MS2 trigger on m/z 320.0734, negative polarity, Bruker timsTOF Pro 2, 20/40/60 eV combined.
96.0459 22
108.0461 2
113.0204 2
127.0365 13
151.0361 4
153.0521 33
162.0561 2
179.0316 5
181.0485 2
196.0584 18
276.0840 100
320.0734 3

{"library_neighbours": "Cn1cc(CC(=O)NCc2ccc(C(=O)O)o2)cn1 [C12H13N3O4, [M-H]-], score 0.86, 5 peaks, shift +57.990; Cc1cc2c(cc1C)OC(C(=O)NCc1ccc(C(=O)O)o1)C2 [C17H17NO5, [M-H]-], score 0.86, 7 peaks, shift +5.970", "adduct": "[M-H]-", "neutral_mass": "321.0813", "formula": "C16H13F2NO4", "smiles": "O=C(O)c1ccc(CNC(=O)C2CC2c2ccc(F)c(F)c2)o1", "name": "5-({[2-(3,4-difluorophenyl)cyclopropyl]formamido}methyl)furan-2-carboxylic acid"}
